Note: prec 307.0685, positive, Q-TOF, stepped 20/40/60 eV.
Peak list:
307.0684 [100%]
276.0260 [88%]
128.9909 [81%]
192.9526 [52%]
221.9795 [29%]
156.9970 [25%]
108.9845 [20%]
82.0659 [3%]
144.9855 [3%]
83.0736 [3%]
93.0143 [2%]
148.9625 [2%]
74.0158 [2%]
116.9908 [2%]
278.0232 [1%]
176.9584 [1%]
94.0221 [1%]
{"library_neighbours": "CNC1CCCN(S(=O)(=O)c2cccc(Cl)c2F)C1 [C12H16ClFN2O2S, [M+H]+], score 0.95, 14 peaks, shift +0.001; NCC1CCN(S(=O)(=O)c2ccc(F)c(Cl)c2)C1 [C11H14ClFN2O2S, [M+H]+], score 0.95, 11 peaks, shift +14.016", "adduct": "[M+H]+", "formula": "C12H16ClFN2O2S", "smiles": "CNC1CCN(S(=O)(=O)c2cccc(Cl)c2F)CC1"}
